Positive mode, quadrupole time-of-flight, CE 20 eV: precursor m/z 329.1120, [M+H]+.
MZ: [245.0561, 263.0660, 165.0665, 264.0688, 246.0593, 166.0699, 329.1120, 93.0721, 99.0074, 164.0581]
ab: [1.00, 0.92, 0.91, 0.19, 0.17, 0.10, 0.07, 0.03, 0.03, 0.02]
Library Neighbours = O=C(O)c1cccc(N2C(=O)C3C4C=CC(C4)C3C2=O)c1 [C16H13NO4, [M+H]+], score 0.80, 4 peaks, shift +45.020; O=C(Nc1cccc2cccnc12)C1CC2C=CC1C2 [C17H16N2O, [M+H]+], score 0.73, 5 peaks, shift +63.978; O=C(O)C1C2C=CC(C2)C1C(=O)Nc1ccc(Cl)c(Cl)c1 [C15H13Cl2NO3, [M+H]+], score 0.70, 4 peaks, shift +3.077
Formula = C17H16N2O5
Smiles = Cn1c(=O)oc2cc(NC(=O)C3C4C=CC(C4)C3C(=O)O)ccc21
